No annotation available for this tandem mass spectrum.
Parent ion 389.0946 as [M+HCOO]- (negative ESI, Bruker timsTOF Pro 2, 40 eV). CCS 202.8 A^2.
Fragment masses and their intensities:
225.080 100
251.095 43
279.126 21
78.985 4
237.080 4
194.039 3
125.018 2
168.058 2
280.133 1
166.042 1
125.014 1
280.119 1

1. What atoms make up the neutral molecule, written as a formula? C15H21ClN2O3S
2. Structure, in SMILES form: c1cc(Cl)ccc1CCCNC(=O)CN1CCS(=O)(=O)CC1
